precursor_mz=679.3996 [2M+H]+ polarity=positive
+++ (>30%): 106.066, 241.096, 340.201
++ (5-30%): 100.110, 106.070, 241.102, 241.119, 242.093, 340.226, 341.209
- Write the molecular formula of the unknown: C20H25N3O2
- Please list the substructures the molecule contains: amide, tertiary amine, benzene ring, pyridine
- Compound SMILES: Cc1cc(=O)[nH]cc1C(=O)Nc1ccc(CN2CCCCCC2)cc1
- Which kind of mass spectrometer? Bruker timsTOF Pro 2
- CE: 40 eV
- Collision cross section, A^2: 266.3
